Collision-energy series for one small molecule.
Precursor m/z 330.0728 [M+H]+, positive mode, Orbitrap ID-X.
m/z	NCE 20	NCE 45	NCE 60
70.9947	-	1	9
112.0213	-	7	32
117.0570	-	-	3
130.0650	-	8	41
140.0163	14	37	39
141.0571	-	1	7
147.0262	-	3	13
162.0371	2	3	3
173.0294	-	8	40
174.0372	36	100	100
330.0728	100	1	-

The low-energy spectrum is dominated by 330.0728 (C16H16N3OS2+), the high-energy spectrum by 174.0372 (C10H8NS+).
Formula	C16H15N3OS2
Smiles	Cc1nc(C)c(C(=O)NCc2cccnc2-c2cccs2)s1
